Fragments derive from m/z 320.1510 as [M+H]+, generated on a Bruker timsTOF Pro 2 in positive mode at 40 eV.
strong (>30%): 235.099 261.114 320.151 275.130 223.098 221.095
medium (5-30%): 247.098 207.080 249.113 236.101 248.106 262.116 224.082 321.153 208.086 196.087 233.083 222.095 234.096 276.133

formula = C18H17N5O
smiles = Cc1cc(N2CCCC2C(N)=O)n2c(nc3ccccc32)c1C#N
